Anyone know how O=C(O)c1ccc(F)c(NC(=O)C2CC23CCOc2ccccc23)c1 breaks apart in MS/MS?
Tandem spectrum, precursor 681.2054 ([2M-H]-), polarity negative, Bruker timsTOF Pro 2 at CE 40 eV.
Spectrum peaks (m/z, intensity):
- LARGE, above 30% of base peak: 340.099 [C19H15FNO4-]
- MEDIUM, 5-30%: 110.040 [C6H5FN-] 320.092 [C19H14NO4-]
- SMALL, below 5%: 118.029 [C7H4NO-] 276.102 [C18H14NO2-]
Collision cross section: 243.2
